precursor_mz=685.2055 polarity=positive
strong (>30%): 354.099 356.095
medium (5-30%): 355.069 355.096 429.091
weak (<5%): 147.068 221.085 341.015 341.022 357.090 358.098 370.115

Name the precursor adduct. [2M+Na]+. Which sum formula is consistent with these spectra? C17H18ClN3O2. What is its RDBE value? 10. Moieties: amide; benzene ring; pyridine; aryl chloride. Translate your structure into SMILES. Cc1cccc(C(=O)NCCC(=O)NCc2ccccn2)c1Cl. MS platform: Bruker timsTOF Pro 2. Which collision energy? 40 eV. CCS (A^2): 248.4.
